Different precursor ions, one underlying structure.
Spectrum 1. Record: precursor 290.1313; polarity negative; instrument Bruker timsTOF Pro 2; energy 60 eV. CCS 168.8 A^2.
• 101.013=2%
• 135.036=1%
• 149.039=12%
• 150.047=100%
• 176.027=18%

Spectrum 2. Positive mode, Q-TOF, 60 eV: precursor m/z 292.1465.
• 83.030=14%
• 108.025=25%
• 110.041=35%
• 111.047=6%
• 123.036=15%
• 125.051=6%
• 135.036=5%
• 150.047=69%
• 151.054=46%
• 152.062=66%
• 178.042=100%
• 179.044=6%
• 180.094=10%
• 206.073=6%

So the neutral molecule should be 291.1386 from 290.1313 as [M-H]-; 291.1392 from 292.1465 as [M+H]+.
{"formula": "C15H18FN3O2", "fragments": "from the [M+H]+ precursor, 206.073 C10H9FN3O+; 180.094 C9H11FN3+; 178.042 C8H5FN3O+; 152.062 C7H7FN3+; 150.047 C7H5FN3+", "smiles": "CCn1c(NC(=O)C2CCOC2C)nc2cc(F)ccc21"}
